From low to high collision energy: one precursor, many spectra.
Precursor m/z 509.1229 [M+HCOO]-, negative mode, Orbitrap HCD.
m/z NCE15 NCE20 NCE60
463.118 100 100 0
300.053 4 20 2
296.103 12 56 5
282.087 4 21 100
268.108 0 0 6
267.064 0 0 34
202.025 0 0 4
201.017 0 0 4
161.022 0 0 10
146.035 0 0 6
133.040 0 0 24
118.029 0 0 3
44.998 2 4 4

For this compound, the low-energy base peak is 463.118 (C24H20ClN4O4-) and the high-energy base peak is 282.087 (C15H12N3O3-).
Q: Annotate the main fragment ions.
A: 463.118 C24H20ClN4O4-; 282.087 C15H12N3O3-
Q: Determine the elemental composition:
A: C24H21ClN4O4
Q: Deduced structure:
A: C(C(=O)NCc1ccccc1Cl)n1c(=O)n(Cc2ccc(OC)cc2)c(=O)c2ncccc21
